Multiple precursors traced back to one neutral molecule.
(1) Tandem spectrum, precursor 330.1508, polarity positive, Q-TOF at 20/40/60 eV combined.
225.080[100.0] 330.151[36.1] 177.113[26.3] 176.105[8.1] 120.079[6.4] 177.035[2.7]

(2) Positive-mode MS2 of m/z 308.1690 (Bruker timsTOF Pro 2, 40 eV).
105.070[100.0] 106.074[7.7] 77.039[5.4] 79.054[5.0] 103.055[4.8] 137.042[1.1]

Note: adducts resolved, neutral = 307.1616 from 330.1508 as [M+Na]+, 307.1617 from 308.1690 as [M+H]+.
1. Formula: C17H25NO2S
2. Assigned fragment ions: from the [M+Na]+ precursor, 225.080 C9H16NNaO2S+; 177.113 C9H16NNaO+; 176.105 C9H15NNaO+; 120.079 C6H11NNa+
3. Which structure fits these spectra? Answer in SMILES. c1ccc(CS(=O)C(C)C(=O)NC2CCCCC2)c(C)c1
